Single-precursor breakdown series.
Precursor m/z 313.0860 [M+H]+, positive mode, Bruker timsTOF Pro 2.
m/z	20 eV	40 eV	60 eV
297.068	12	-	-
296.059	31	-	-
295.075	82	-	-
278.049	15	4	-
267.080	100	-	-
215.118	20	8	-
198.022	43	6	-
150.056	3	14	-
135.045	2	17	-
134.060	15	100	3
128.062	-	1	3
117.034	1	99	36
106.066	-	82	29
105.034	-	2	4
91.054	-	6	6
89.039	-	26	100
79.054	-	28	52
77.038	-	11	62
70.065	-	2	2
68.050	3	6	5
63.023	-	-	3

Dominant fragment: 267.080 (C12H15N2O3S+) at low energy, 89.039 (C7H5+) at high energy.
For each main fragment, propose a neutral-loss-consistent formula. 297.068 C13H15NO5S+; 296.059 C13H14NO5S+; 295.075 C13H15N2O4S+; 278.049 C13H12NO4S+; 267.080 C12H15N2O3S+; 198.022 C8H8NO3S+; 134.060 C8H8NO+; 117.034 C8H5O+
Empirical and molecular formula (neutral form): C13H16N2O5S
Name: 1-(3-carbamoyl-4-methylbenzenesulfonyl)pyrrolidine-3-carboxylic acid
Deduced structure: Cc1ccc(S(=O)(=O)N2CCC(C(=O)O)C2)cc1C(N)=O
